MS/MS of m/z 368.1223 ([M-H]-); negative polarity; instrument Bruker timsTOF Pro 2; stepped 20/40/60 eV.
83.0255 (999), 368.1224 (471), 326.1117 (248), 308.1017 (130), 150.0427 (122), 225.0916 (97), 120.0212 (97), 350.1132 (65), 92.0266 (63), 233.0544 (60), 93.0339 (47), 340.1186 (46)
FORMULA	C17H18F3N3O3
PRECURSOR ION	C17H17F3N3O3-
FRAGMENTS	350.1132 C17H15F3N3O2-; 326.1117 C15H15F3N3O2-; 308.1017 C15H13F3N3O-; 150.0427 C7H6N2O2-; 93.0339 C6H5O-; 83.0255 C3H3N2O-
NEUTRAL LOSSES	H2O (water) to 350.1132
SMILES	Cc1nc(C2(NC(=O)c3ccc(OCC(F)(F)F)cc3)CCCC2)no1
